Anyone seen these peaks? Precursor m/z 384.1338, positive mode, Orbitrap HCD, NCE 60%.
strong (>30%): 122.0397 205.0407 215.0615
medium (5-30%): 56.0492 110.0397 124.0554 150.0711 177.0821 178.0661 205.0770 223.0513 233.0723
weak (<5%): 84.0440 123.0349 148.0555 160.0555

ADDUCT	[M+H]+
FORMULA	C20H18FN3O4
SMILES	CCOc1cn(-c2ccc(F)cc2)nc1C(=O)Nc1ccc2c(c1)OCCO2
